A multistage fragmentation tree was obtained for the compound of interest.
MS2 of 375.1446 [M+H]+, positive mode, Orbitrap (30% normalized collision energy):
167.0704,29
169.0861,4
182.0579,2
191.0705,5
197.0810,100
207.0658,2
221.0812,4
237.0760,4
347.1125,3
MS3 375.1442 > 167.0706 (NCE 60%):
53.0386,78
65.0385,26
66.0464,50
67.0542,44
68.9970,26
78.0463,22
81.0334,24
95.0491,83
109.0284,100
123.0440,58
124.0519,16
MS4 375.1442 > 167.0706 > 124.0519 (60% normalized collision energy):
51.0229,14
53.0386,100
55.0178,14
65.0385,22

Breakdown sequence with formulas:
C20H23O7+ -(C11H12O4)-> C9H11O3+ -(C2H3O)-> C7H8O2+
Formula: C20H22O7
Smiles: COc1cc2c(cc1OC)C1Oc3c(cc(OC)c(OC)c3OC)C1CO2
Name: 2,3,8,9,10-pentamethoxy-6a,11a-dihydro-6H-[1]benzofuro[3,2-c]chromene
